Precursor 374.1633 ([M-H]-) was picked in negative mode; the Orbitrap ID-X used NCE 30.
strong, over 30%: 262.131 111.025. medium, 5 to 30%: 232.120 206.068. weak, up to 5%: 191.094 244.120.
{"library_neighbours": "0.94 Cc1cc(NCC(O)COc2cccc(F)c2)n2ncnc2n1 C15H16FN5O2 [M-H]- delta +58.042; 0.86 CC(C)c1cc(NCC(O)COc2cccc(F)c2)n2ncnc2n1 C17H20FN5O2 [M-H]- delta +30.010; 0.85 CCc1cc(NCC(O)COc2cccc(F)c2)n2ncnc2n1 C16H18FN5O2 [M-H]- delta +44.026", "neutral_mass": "375.1707", "candidate_formulas": "C18H22FN5O3 (-0.2 ppm), C20H26ClN3O2 (-2.1 ppm), C13H22F5N5O2 (+3.2 ppm), C15H23F2N5O4 (-3.3 ppm), C14H31Cl2N3O4 (+3.8 ppm); 36 CHNOPSFCl formulas within 5 ppm", "formula": "C18H22FN5O3", "smiles": "CC(C)(C)n1ncc2c(=O)[nH]c(NCC(O)COc3ccc(F)cc3)nc21"}
